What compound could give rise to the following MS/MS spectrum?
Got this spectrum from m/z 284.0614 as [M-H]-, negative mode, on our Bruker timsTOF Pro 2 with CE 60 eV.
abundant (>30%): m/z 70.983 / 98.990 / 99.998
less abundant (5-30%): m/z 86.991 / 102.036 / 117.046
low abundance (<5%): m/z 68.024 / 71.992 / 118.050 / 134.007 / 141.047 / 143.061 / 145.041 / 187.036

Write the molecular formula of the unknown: C13H11N5OS
Output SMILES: N#Cc1ccc(N2CCC(Sc3cnn[nH]3)C2=O)cc1
